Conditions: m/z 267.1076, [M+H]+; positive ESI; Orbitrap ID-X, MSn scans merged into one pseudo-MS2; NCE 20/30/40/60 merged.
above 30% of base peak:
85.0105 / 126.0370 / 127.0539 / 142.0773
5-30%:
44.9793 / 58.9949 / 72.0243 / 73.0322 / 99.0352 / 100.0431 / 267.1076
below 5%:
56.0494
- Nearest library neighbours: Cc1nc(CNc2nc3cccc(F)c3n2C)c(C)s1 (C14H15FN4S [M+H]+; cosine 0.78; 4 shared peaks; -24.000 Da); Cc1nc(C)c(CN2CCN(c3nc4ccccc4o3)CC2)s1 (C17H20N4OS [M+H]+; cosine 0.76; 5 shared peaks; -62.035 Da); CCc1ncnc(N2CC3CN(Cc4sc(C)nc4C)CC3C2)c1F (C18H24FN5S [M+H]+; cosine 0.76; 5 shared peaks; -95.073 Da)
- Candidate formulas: C12H15FN4S (+0.7 ppm), C11H17ClF2N2O (+2.2 ppm), C9H13F3N4O2 (+4.7 ppm); 10 CHNOPSFCl formulas within 5 ppm
- Suggest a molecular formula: C12H15FN4S
- Main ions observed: 142.0773 C6H9FN3+, 126.0370 C6H8NS+, 99.0352 C4H4FN2+
- Give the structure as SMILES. CCc1ncnc(NCc2sc(C)nc2C)c1F
